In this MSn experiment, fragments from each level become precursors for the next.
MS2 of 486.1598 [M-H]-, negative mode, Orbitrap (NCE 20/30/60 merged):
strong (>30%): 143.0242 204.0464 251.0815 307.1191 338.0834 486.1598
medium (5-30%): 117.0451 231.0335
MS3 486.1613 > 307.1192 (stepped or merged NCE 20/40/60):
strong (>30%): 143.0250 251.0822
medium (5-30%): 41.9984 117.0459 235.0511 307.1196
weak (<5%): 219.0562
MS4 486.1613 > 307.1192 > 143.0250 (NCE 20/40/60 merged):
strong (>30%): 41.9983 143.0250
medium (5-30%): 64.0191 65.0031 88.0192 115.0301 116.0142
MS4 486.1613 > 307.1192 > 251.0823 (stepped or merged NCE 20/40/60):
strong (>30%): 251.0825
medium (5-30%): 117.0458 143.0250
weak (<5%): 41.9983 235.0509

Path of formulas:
C26H24N5O3S- -(C9H9NOS)-> C17H15N4O2- -(C2H4N2)-> C15H11N2O2-
1. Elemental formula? C26H25N5O3S
2. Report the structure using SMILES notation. COc1ccccc1C(=O)Nc1ccc(-c2nnc(SCC(=O)Nc3ccc(C)cc3)n2C)cc1
